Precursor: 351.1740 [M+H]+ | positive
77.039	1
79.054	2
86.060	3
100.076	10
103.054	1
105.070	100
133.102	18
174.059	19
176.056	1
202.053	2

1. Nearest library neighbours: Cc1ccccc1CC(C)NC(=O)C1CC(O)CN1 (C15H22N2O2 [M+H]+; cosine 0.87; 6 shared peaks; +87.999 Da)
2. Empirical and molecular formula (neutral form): C18H26N2O3S
3. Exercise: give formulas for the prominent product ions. 174.059 C7H12NO2S+, 133.102 C10H13+, 105.070 C8H9+, 100.076 C5H10NO+
4. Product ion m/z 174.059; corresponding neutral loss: C11H15NO
5. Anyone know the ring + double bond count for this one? 7
6. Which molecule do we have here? N-[1-(4-methylphenyl)propyl]-2-{[2-(morpholin-4-yl)-2-oxoethyl]sulfanyl}acetamide
7. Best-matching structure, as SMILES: C1CN(C(=O)CSCC(=O)NC(CC)c2ccc(C)cc2)CCO1
8. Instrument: Bruker timsTOF Pro 2
9. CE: 40 eV
10. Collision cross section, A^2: 189.8
